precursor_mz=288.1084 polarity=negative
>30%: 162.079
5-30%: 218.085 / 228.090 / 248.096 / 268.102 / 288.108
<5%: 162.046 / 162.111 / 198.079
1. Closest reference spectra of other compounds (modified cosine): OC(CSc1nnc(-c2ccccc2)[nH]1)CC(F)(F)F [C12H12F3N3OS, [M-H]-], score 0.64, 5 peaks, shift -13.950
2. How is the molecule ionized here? [M-H]-
3. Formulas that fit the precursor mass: C12H19NO7 (-1.6 ppm), C8H15F4N5O2 (-1.8 ppm), C11H14F3N5O (+2.2 ppm), C8H16ClN9O (-3.3 ppm), C11H22F3NS2 (+3.8 ppm); 13 CHNOPSFCl formulas within 5 ppm
4. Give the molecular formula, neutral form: C11H14F3N5O
5. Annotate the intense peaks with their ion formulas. 268.102 C11H12F2N5O-; 248.096 C11H11FN5O-; 228.090 C11H10N5O-; 218.085 C10H9FN5-; 162.079 C7H8N5-
6. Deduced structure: Cc1nc(NC(CO)CC(F)(F)F)c2cnn(C)c2n1
7. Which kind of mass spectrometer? Orbitrap ID-X
8. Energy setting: NCE 20
